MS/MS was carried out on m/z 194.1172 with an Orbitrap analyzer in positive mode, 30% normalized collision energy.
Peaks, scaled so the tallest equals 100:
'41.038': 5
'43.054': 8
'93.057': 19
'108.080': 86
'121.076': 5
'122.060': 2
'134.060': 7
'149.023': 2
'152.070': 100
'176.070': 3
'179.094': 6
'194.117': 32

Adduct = [M+H]+
Candidate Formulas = C11H15NO2 (-1.8 ppm), C6H16ClN5 (+2.6 ppm)
Formula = C11H15NO2
Precursor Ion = C11H16NO2+
Smiles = Cc1c(NC(C)C)cccc1C(=O)O
Name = 2-methyl-3-[(propan-2-yl)amino]benzoic acid
